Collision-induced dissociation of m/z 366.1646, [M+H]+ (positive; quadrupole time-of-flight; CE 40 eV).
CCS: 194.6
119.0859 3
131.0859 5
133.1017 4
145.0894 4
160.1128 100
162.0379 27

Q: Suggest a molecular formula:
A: C21H23N3OS
Q: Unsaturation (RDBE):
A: 12
Q: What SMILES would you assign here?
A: Cc1ccc2c(c1)CCN(CC(=O)NCCc1nc3ccccc3s1)C2
